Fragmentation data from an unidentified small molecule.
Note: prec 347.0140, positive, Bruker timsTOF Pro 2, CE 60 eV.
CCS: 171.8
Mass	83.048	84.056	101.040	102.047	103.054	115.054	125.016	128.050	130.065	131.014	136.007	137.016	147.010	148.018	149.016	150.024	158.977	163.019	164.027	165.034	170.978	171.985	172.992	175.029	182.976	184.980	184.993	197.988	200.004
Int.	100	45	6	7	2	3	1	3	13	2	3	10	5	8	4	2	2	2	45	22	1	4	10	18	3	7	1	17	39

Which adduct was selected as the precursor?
[M+H]+
Neutral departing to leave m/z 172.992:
C4H6N4O2S
MolecularFormula:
C12H12Cl2N4O2S
Enter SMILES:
Cn1nncc1S(=O)(=O)N1CCc2cc(Cl)cc(Cl)c2C1
